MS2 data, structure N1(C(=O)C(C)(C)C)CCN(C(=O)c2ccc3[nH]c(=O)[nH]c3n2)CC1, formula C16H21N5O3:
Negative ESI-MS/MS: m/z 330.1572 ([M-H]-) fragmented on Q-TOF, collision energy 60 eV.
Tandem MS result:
91.030:7[C5H3N2-] 105.034:3 107.026:8 133.028:49 134.036:100[C6H4N3O-] 147.044:74 159.032:6[C7H3N4O-] 159.043:4 160.052:18 161.045:3[C7H5N4O-] 189.040:7[C8H5N4O2-] 189.045:3 201.041:4[C9H5N4O2-] 202.048:3 203.056:6[C9H7N4O2-] 244.085:22[C11H10N5O2-]
